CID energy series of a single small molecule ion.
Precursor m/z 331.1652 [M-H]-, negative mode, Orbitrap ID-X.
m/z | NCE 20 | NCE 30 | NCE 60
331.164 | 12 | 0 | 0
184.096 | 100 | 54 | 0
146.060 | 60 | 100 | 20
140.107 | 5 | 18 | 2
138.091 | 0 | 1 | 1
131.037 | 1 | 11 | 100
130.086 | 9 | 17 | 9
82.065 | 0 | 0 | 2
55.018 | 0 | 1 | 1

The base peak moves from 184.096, C9H14NO3-, at the lowest energy to 131.037, C8H5NO-, at the highest.
Question: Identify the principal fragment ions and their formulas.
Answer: 184.096 C9H14NO3-; 146.060 C9H8NO-; 140.107 C8H14NO-; 131.037 C8H5NO-; 130.086 C6H12NO2-
Question: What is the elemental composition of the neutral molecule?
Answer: C18H24N2O4
Question: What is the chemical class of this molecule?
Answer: Amino acids, peptides, and analogues
Question: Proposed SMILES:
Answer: COc1cccc2ccn(CCC(=O)NC(CC(C)C)C(=O)O)c12
